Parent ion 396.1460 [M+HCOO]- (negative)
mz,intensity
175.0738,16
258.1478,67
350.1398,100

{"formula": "C14H21N7O2S", "groups": "sulfonamide; piperidine; pyrazole", "smiles": "Cn1c(-c2ccn[nH]2)nnc1N1CCC(N2CCCS2(=O)=O)CC1", "instrument": "Orbitrap ID-X, MSn scans merged into one pseudo-MS2", "collision_energy": "merged NCE 15/20/40/60"}
